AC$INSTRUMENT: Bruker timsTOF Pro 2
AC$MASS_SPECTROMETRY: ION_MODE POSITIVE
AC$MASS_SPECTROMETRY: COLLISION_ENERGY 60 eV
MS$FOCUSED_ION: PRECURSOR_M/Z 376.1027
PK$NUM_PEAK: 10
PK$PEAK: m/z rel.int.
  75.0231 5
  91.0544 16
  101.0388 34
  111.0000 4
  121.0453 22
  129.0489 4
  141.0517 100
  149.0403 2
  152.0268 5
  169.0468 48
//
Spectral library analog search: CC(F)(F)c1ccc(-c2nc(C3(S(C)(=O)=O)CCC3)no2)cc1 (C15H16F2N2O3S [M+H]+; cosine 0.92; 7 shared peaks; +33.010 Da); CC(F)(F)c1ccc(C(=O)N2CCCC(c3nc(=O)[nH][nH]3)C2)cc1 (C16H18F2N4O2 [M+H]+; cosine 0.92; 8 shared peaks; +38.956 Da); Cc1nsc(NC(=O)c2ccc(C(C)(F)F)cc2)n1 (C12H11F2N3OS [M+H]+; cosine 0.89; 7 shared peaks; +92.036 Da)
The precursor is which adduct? [M+H]+
Give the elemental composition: C19H16ClF2N3O
Major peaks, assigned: 169.0468 C9H7F2O+, 141.0517 C8H7F2+, 101.0388 C8H5+
Can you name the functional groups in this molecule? amide; benzene ring; pyrazole; aryl chloride
Canonical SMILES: Cc1c(NC(=O)c2ccc(C(C)(F)F)cc2)cnn1-c1ccc(Cl)cc1
